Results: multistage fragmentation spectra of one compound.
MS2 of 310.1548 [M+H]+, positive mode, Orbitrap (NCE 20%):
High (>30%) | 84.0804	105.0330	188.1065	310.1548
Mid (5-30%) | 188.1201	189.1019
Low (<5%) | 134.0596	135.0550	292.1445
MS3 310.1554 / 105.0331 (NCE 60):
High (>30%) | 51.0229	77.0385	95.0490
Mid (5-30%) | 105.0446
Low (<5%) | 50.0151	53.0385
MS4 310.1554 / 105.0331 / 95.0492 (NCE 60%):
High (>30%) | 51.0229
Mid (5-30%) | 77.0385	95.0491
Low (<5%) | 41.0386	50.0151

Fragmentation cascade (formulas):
C18H20N3O2+, minus C11H15N3O gives C7H5O+
Q: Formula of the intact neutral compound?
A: C18H19N3O2
Q: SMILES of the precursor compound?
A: O=C(NC1CCCN(C(=O)c2ccccc2)C1)c1ccccn1
